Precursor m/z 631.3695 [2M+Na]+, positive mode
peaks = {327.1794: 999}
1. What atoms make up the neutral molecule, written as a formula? C16H24N4O2
2. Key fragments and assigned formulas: 327.1794 C16H24N4NaO2+
3. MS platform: Bruker timsTOF Pro 2
4. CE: 40 eV
5. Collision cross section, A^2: 258.6
